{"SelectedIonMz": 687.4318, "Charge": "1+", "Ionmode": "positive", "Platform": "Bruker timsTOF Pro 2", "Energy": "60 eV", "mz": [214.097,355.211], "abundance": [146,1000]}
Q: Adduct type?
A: [2M+Na]+
Q: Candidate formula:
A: C18H28N4O2
Q: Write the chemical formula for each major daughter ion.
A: 355.211 C18H28N4NaO2+, 214.097 C12H12N3O+
Q: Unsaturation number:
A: 7
Q: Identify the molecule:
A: N-(2-{5H,6H,7H,8H-imidazo[1,2-a]pyridin-2-yl}ethyl)-6-oxa-9-azaspiro[4.5]decane-9-carboxamide
Q: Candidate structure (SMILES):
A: O=C(NCCc1cn2c(n1)CCCC2)N1CCOC2(CCCC2)C1
